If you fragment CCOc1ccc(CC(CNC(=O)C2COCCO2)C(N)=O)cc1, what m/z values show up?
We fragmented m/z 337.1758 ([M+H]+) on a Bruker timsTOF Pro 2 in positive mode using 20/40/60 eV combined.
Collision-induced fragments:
strong (>30%): 107.0493 [C7H7O+] 135.0808 [C9H11O+] 189.0918 [C12H13O2+]
medium (5-30%): 105.0700 [C8H9+] 132.0652 [C5H10NO3+] 133.0653 [C9H9O+] 161.0602 [C10H9O2+] 320.1498 [C17H22NO5+]
weak (<5%): 77.0382 [C6H5+] 79.0538 [C6H7+] 87.0439 [C4H7O2+] 103.0540 [C8H7+]
